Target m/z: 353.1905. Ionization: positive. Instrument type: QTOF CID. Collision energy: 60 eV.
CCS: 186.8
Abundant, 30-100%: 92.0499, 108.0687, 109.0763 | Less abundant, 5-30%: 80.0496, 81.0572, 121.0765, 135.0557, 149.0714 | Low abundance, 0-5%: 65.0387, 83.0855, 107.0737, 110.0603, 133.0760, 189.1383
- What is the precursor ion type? [M+H]+
- MolecularFormula: C18H28N2O3S
- Anyone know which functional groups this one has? sulfone, pyridine
- SMILES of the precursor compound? Cc1ccn(C(=O)CS(=O)(=O)CC(C)C)c(=NC2CCCCC2)c1
- State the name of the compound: 1-[2-(cyclohexylimino)-4-methyl-1,2-dihydropyridin-1-yl]-2-(2-methylpropanesulfonyl)ethan-1-one
